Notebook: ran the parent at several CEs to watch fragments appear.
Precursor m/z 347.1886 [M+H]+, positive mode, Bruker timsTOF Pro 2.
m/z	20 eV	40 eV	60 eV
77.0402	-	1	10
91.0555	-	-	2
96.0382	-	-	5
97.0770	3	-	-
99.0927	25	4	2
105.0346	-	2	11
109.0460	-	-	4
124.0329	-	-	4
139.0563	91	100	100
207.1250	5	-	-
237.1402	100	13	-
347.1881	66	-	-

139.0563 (C8H8FO+) becomes the base peak at high energy, while 237.1402 (C13H18FN2O+) holds that role at low energy.
FRAGMENTS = 237.1402 C13H18FN2O+, 139.0563 C8H8FO+, 99.0927 C5H11N2+
FORMULA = C18H23FN4O2
SMILES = COc1ccc(CN2CCN(Cc3nnc(C4CC4)o3)CC2)cc1F
